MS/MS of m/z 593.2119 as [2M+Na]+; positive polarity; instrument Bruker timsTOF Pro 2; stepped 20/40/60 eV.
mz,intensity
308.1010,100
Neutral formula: C15H15N3O3.
